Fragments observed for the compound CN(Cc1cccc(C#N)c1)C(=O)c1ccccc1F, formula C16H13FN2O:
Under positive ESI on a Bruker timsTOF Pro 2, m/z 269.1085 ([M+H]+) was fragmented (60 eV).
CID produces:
75.024 3
89.039 100
90.037 12
95.030 10 C6H4F+
109.046 3 C7H6F+
116.050 60
123.025 3 C7H4FO+
136.056 3 C8H7FN+
Collision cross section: 164.5
